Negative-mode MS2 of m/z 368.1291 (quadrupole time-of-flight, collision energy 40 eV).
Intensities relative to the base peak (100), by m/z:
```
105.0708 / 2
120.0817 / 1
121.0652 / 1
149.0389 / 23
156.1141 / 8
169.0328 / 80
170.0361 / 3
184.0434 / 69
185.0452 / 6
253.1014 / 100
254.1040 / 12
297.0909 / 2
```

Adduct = [M-H]-
Formula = C16H23N3O5S
Precursor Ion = C16H22N3O5S-
Smiles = c1c(C(=O)O)cc(S(=O)(=O)N2CCN(C(=O)NCC)CC2)c(C)c1C
Name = 3-{[4-(ethylcarbamoyl)piperazin-1-yl]sulfonyl}-4,5-dimethylbenzoic acid
